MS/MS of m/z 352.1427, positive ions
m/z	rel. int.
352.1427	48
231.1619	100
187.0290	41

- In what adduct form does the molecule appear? [M+Na]+
- Formulas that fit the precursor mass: C12H28ClN3O3S (-1.6 ppm), C21H19N3O (+2.0 ppm), C13H20F5N3O (+2.5 ppm), C12H26Cl2FN5 (-4.4 ppm); 22 CHNOPSFCl formulas within 5 ppm
- Identify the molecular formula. C21H19N3O
- Please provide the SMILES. CC(=NNC(=O)C(c1ccccc1)c1ccccc1)c1ccccn1
- MS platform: Orbitrap ID-X
- Collision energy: NCE 45
